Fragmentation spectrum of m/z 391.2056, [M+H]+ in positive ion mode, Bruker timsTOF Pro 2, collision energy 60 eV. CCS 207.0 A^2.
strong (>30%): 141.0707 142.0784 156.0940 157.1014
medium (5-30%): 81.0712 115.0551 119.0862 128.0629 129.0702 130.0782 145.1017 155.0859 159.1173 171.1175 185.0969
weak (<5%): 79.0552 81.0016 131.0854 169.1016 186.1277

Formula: C21H30N2O3S
Rdbe: 8
Groups: sulfone, urea, benzene ring
Smiles: Cc1cc(C)cc(C2=CCN(C(=O)NC3CCC(S(C)(=O)=O)CC3)CC2)c1
